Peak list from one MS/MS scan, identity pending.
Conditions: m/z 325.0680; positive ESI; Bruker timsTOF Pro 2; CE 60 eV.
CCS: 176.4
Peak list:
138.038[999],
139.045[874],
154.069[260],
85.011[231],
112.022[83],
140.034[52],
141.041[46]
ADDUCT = [M+H]+
NEUTRAL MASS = 324.0602
FORMULA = C14H16N2O3S2
RDBE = 8
SMILES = CC(C)c1nc(C(C)NC(=O)c2ccc(C(=O)O)s2)cs1
